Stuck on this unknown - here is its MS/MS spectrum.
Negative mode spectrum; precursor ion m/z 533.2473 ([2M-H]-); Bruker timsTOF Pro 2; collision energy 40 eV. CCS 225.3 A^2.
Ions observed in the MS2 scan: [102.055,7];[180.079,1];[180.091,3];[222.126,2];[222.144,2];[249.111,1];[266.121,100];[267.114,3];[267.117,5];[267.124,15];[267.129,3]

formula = C14H18FNO3
smiles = C(CCC(=O)O)NC(=O)CC(C)c1ccc(F)cc1
